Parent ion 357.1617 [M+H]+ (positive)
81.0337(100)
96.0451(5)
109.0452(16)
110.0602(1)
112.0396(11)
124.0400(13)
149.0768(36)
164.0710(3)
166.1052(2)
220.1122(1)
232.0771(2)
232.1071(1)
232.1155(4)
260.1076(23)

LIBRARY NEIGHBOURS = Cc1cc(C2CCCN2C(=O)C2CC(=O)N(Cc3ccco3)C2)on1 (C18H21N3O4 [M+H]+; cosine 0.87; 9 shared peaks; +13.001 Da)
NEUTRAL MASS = 356.1536
FORMULA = C20H21FN2O3
FRAGMENTS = 260.1076 C15H15FNO2+; 232.1155 C14H15FNO+; 164.0710 C9H10NO2+; 149.0768 C10H10F+; 112.0396 C5H6NO2+; 109.0452 C7H6F+; 81.0337 C5H5O+
GROUPS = amide; lactam; benzene ring; pyrrolidine; furan; aryl fluoride
SMILES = O=C1CC(C(=O)N2CCC(c3ccc(F)cc3)C2)CN1Cc1ccco1
NAME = 4-[3-(4-fluorophenyl)pyrrolidine-1-carbonyl]-1-[(furan-2-yl)methyl]pyrrolidin-2-one
INSTRUMENT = Bruker timsTOF Pro 2
COLLISION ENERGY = 40 eV
CCS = 187.3
